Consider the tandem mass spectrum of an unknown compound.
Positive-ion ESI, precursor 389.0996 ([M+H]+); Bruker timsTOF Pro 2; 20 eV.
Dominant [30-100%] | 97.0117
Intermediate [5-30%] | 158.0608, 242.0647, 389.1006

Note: [M+H]+ assumed; M = 389.0996 - 1.0073 = 388.0923 Da.
Accurate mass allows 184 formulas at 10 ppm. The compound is C19H20N2O3S2 (+2.0 ppm, 11 rings plus double bonds).
Identify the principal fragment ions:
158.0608 C10H8NO+, loss of C9H13NO2S2
97.0117 C5H5S+, loss of C14H16N2O3S
Candidate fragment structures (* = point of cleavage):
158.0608 *Cc1ncc(-c2ccccc2)o1
97.0117 *Cc1cccs1
The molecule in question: 3-{[(5-phenyl-1,3-oxazol-2-yl)methyl][(thiophen-2-yl)methyl]amino}-1lambda6-thiolane-1,1-dione (C19H20N2O3S2), SMILES O=S1(=O)CCC(N(Cc2ncc(-c3ccccc3)o2)Cc2cccs2)C1.
